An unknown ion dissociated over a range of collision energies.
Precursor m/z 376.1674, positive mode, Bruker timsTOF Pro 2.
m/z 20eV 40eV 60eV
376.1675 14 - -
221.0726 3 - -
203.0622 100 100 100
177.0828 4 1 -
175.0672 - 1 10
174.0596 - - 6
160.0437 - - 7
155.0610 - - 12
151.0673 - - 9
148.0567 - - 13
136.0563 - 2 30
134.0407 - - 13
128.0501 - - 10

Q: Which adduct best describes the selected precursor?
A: [M+H]+
Q: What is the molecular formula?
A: C19H22FN3O4
Q: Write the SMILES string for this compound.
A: Cc1c(C(=O)N(CCC(=O)O)C2CCOCC2)cnn1-c1ccccc1F
